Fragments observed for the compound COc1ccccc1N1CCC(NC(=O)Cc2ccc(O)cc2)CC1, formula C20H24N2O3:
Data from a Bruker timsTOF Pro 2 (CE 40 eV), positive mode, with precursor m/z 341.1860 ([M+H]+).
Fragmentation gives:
<peaks>
107.049 (I=26) [C7H7O+]
120.045 (I=6) [C7H6NO+]
121.053 (I=14) [C7H7NO+]
130.065 (I=3) [C9H8N+]
133.053 (I=4) [C8H7NO+]
134.060 (I=9) [C8H8NO+]
135.068 (I=6) [C8H9NO+]
136.076 (I=57) [C8H10NO+]
147.068 (I=3) [C9H9NO+]
148.076 (I=5) [C9H10NO+]
162.092 (I=33) [C10H12NO+]
174.092 (I=12) [C11H12NO+]
175.099 (I=8) [C11H13NO+]
188.108 (I=4) [C12H14NO+]
190.123 (I=100) [C12H16NO+]
218.118 (I=15) [C13H16NO2+]
</peaks>
Collision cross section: 185.8
